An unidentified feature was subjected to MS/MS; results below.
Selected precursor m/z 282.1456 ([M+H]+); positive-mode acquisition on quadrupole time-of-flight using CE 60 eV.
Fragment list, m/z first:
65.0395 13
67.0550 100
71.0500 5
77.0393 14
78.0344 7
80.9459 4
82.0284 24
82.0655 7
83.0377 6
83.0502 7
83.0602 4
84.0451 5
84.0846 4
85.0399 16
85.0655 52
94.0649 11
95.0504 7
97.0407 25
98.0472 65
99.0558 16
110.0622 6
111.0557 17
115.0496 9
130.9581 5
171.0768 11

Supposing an [M+H]+ ion, M works out to 282.1456 - 1.0073 = 281.1383 Da.
How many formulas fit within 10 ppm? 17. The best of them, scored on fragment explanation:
C14H15N7 -2.0 ppm, 80%
C13H19N3O4 +2.7 ppm, 95%
C11H21F2N3OS +3.5 ppm, 90%
C11H16FN7O -6.1 ppm, 94%
Fragment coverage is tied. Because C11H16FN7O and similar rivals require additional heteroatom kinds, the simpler C13H19N3O4 is chosen (+2.7 ppm; RDBE 6).
Candidate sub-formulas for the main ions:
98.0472 C4H6N2O+, loss of C9H14NO3
97.0407 C4H5N2O+, loss of C9H15NO3
85.0655 C5H9O+, loss of C8H11N3O3
82.0284 C4H4NO+, loss of C9H16N2O3
67.0550 C5H7+, loss of C8H13N3O4
Bond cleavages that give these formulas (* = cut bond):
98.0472 *Cc1nnc(C)o1
97.0407 *Cc1nnc(C)o1
85.0655 *C1CCCOC1
82.0284 *C(=O)N1CC(*)C1
Final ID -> C1C(OCc2nnc(C)o2)CN1C(=O)C1CCCOC1 | C13H19N3O4
